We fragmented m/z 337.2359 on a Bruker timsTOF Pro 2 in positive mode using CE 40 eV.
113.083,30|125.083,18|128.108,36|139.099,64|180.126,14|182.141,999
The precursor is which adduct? [M+H]+. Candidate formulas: C18H31F3O2 (+3.0 ppm), C18H34F2OS (-3.6 ppm), C16H28N6O2 (+3.7 ppm), C20H32O4 (-4.3 ppm), C15H32N2O6 (+7.7 ppm); 18 CHNOPSFCl formulas within 10 ppm. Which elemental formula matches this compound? C16H28N6O2. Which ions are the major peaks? 182.141 C8H16N5+; 139.099 C6H11N4+; 128.108 C7H14NO+. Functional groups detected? amide, piperazine. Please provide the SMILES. Cc1nnc(N2CCN(C(=O)C(C)NC(=O)C(C)(C)C)CC2)n1C. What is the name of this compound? N-{1-[4-(4,5-dimethyl-4H-1,2,4-triazol-3-yl)piperazin-1-yl]-1-oxopropan-2-yl}-2,2-dimethylpropanamide.
